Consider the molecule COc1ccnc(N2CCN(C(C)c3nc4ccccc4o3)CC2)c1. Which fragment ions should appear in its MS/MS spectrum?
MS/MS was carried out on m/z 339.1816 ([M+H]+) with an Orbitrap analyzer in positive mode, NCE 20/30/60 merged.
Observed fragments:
125.071(0.05) (C6H9N2O+);126.055(0.08);149.071(0.03) (C8H9N2O+);151.087(0.74) (C8H11N2O+);162.079(0.04) (C9H10N2O+);177.102(0.63) (C10H13N2O+);220.145(1.00) (C12H18N3O+);339.182(0.26) (C19H23N4O2+)
